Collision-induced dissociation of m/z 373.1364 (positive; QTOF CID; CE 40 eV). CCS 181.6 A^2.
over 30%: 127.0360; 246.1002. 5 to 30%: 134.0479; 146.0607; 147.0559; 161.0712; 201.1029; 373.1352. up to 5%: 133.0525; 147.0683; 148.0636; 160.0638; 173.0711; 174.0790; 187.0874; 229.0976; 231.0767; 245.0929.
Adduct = [M+H]+
Precursor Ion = C20H19F2N2O3+
Fragments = 246.1002 C13H14N2O3+, 161.0712 C9H9N2O+, 148.0636 C8H8N2O+, 134.0479 C7H6N2O+, 127.0360 C7H5F2+
Formula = C20H18F2N2O3
Rdbe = 12
Smiles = O=C(OCc1cccc(F)c1F)C1CCN(c2nc3ccccc3o2)CC1
Name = (2,3-difluorophenyl)methyl 1-(1,3-benzoxazol-2-yl)piperidine-4-carboxylate
